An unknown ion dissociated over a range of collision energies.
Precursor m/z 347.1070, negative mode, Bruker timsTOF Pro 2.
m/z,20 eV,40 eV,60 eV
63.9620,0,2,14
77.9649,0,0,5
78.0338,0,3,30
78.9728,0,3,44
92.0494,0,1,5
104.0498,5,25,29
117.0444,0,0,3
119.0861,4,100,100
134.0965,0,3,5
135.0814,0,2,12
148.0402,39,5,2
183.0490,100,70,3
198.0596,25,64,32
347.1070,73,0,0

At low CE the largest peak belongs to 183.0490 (C9H11O2S-); by high CE, 119.0861 (C9H11-) is largest.
ADDUCT: [M-H]-
FRAGMENTS: 198.0596 C9H12NO2S-, 183.0490 C9H11O2S-, 148.0402 C8H6NO2-, 119.0861 C9H11-, 104.0498 C7H6N-, 78.9728 HNO2S-, 78.0338 C5H4N-, 63.9620 O2S-
FORMULA: C17H20N2O4S
NAME: 3-(pyridin-4-yl)-2-(2,4,6-trimethylbenzenesulfonamido)propanoic acid
SMILES: Cc1cc(C)c(S(=O)(=O)NC(Cc2ccncc2)C(=O)O)c(C)c1
